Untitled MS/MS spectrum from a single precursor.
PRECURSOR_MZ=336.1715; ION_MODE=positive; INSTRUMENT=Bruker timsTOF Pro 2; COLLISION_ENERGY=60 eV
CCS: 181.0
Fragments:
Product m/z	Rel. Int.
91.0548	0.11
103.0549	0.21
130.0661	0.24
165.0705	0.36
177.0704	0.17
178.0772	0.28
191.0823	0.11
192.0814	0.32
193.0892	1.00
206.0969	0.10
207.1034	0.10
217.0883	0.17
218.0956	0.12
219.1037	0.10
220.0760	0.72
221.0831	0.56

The [M+H]+ assignment implies a neutral mass of 336.1715 - 1.0073 = 335.1642 Da.
Note: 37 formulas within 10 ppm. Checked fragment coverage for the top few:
C20H21N3O2 +2.5 ppm, 100%
C12H25N5O4S +4.5 ppm, 74%
C13H18FN9O +7.1 ppm, 88%
C15H19F2N7 -8.3 ppm, 75%
C25H21N -9.5 ppm, 70%
The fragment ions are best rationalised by C20H21N3O2 (delta +2.5 ppm, RDBE 12).
Breaking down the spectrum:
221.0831 C15H11NO+, loss of C5H11N2O
220.0760 C15H10NO+, loss of C5H12N2O
218.0956 C16H12N+, loss of C4H10N2O2
217.0883 C16H11N+, loss of C4H11N2O2
193.0892 C14H11N+, loss of C6H11N2O2
192.0814 C14H10N+, loss of C6H12N2O2
130.0661 C9H8N+, loss of C11H14N2O2
103.0549 C8H7+, loss of C12H15N3O2
91.0548 C7H7+, loss of C13H15N3O2; benzyl/tropylium
Pieces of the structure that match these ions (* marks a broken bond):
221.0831 *c1cccc(NC(=O)C(*)(C)c2ccccc2)c1
220.0760 *c1cccc(NC(=O)C(*)(C)c2ccccc2)c1
103.0549 *C(*)(C)c1ccccc1
91.0548 *Cc1cccc(*)c1
The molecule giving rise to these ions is COC(C)(C(=O)Nc1cccc(Cn2cccn2)c1)c1ccccc1 (C20H21N3O2).
